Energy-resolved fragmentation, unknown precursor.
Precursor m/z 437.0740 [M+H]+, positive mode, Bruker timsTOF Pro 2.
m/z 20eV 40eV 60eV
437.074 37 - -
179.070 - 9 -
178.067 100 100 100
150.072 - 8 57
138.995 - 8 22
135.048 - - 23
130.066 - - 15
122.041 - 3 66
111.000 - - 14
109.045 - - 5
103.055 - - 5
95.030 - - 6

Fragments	178.067 C10H9FNO+; 150.072 C9H9FN+; 122.041 C7H5FN+
Formula	C20H18ClFN2O4S
Smiles	O=C1CC(NC(=O)C2(S(=O)(=O)c3ccc(Cl)cc3)CC2)CN1c1ccccc1F
